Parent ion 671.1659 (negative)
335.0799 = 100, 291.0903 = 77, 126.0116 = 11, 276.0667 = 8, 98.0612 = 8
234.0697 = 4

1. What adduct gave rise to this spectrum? [2M-H]-
2. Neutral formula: C16H17ClN2O4
3. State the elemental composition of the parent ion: C32H33Cl2N4O8-
4. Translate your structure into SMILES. CN(C(=O)C1(C(=O)O)CC1)C1CCN(c2ccccc2Cl)C1=O
5. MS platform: Bruker timsTOF Pro 2
6. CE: 20/40/60 eV combined
7. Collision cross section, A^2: 240.9
